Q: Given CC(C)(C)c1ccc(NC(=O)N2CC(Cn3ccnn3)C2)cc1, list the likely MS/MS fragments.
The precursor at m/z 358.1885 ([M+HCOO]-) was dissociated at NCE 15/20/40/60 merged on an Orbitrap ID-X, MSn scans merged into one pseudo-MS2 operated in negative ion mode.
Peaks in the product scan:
strong (>30%): 312.183 [C17H22N5O-]
medium (5-30%): 41.998 [CNO-] 44.998 68.025 [C2H2N3-] 81.046 [C4H5N2-] 109.077 [C6H9N2-] 148.113 [C10H14N-] 203.119 [C12H15N2O-] 243.150 [C15H19N2O-] 284.177
weak (<5%): 40.019 [C2H2N-] 107.062 [C6H7N2-] 111.056 [C5H7N2O-] 174.092 [C11H12NO-]
